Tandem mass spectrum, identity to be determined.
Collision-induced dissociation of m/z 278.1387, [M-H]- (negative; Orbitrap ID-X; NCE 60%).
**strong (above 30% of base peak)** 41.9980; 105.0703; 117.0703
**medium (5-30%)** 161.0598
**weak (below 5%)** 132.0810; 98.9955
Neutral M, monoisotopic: 279.1471. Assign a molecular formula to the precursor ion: C15H20NO4-. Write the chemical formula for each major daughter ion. 117.0703 C9H9-, 105.0703 C8H9-, 41.9980 CNO-. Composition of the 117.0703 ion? C9H9-. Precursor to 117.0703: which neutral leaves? C6H11NO4. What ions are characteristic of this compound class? 41.9980 = cyanate. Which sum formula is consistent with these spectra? C15H21NO4. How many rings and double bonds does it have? 6. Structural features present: carboxylic acid; carbamate; benzene ring. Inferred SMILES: OC(=O)C(Cc1cccc(C)c1)NC(=O)OC(C)(C)C.
